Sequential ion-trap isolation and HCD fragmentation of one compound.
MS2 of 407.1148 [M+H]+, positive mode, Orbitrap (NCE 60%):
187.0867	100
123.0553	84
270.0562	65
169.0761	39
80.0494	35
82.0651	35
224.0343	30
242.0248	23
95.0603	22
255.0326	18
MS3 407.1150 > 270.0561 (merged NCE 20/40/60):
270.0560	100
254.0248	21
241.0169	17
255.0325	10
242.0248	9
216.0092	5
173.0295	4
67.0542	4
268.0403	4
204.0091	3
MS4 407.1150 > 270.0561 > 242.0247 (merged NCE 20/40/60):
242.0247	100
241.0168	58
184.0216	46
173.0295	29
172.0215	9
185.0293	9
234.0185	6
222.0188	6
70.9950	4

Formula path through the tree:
C19H18F3N4OS+ -(C6H7N3O)-> C13H11F3NS+ -(C2H4)-> C11H7F3NS+
formula: C19H17F3N4OS
smiles: n1c(C2CCN(c3ccncc3C(N)=O)CC2)sc2ccc(C(F)(F)F)cc12
